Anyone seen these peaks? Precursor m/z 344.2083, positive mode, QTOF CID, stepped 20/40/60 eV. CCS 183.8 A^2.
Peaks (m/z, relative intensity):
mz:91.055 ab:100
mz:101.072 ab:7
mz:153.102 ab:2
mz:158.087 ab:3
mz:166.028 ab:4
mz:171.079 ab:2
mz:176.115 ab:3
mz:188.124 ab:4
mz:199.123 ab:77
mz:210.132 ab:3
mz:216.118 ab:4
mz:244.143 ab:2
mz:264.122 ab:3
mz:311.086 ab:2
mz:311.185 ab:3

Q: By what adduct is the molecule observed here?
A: [M+H]+
Q: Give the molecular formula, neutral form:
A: C18H25N5O2
Q: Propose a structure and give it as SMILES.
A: Cc1nn(Cc2ccccc2)c(C)c1CNC(=O)CN(C)CC(N)=O
